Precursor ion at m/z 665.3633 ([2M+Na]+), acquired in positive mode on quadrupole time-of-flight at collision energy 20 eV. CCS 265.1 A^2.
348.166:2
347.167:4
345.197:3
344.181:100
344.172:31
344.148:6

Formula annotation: C17H27N3OS. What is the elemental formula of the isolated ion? C34H54N6NaO2S2+. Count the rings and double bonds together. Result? 6.
